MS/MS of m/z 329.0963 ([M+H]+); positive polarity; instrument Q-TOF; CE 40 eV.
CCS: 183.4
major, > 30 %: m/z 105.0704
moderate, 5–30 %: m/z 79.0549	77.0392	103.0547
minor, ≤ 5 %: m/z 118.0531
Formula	C17H16N2O3S
Smiles	CC(c1ccccc1)c1nc(-c2ccc(S(C)(=O)=O)cc2)no1
